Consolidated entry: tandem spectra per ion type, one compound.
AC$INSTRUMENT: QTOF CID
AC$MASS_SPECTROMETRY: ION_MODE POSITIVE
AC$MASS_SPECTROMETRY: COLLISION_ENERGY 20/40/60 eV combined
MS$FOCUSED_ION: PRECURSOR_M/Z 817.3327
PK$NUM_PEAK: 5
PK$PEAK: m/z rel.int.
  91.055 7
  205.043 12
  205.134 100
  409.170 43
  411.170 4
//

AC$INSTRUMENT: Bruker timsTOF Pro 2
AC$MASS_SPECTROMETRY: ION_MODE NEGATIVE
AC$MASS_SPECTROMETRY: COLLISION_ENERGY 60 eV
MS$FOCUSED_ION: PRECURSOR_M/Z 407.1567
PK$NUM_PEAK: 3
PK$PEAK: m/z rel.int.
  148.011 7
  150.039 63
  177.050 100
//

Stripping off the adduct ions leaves 408.1627 from 817.3327 as [2M+H]+, 408.1640 from 407.1567 as [M-H]-.
FORMULA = C22H24N4O2S
FRAGMENTS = from the [M-H]- precursor, 177.050 C9H9N2S-; 150.039 C8H8NS-; 148.011 C7H4N2S-
SMILES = CCc1ccc2nc(NC(=O)NCC3CC(=O)N(Cc4ccccc4)C3)sc2c1
